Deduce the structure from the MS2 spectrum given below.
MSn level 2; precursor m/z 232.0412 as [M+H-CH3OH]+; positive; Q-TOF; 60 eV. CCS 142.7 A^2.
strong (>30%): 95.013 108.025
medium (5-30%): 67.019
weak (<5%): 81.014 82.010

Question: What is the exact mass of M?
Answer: 263.0594
Question: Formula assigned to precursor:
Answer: C12H7FNO3+
Question: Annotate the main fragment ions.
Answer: 108.025 C6H3FN+; 95.013 C5H3O2+
Question: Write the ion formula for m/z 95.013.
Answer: C5H3O2+
Question: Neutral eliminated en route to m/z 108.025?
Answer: C6H4O3
Question: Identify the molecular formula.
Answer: C13H10FNO4
Question: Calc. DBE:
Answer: 9
Question: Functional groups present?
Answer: ester; amide; methoxy; benzene ring; furan; aryl fluoride
Question: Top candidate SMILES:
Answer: COC(=O)c1ccc(F)cc1NC(=O)c1ccoc1
